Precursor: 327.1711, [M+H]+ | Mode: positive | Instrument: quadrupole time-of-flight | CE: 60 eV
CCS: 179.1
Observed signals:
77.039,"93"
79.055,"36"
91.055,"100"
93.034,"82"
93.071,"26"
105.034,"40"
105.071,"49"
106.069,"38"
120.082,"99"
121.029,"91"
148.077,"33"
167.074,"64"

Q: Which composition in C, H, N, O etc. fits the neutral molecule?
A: C19H22N2O3
Q: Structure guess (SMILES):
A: CCN(C)C(=O)c1cccc(OCC(=O)Nc2ccc(C)cc2)c1
